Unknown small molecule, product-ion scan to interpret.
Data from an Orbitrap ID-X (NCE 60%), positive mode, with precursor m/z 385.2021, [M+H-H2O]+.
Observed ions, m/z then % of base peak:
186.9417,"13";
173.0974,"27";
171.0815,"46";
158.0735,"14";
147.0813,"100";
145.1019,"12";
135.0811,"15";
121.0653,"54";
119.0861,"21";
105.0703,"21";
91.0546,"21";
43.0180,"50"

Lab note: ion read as [M+H-H2O]+, so M = 385.2021 + 17.0033 = 402.2054 Da.
Accurate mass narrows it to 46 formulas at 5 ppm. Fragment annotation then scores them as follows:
C24H26N4O2 -0.5 ppm, 97%
C14H24F2N10O2 +0.5 ppm, 97%
C16H30N6O4S +1.2 ppm, 97%
C23H30O6 +2.9 ppm, 97%
C21H27FN4O3 -3.3 ppm, 97%
Candidate C23H30O6 preferred (+2.9 ppm, RDBE 9); candidates such as C24H26N4O2 achieve the same coverage only with more heteroatom kinds.
Here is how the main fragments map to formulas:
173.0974 C12H13O+, loss of C11H16O4
171.0815 C12H11O+, loss of C11H18O4
147.0813 C10H11O+, loss of C13H18O4
121.0653 C8H9O+, loss of C15H20O4
43.0180 C2H3O+, loss of C21H26O4
Substructure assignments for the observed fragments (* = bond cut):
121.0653 *CC1=CC(=O)C=CC1(*)C
Biosynthetic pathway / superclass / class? Terpenoids > Steroids
The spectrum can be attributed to prednisolone acetate, C23H30O6, CC(=O)OCC(=O)C1(O)CCC2C3CCC4=CC(=O)C=CC4(C)C3C(O)CC21C.
Note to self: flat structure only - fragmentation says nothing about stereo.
